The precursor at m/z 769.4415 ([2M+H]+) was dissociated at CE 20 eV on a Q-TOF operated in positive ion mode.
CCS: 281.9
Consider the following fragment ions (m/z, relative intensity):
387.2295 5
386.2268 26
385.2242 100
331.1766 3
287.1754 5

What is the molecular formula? C21H28N4O3. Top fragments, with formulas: 385.2242 C21H29N4O3+, 287.1754 C17H23N2O2+. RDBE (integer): 10. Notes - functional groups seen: amide, tertiary amine, benzene ring, piperazine. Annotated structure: CCc1noc(C(C)N2CCN(C(=O)c3ccccc3OCC3CC3)CC2)n1.
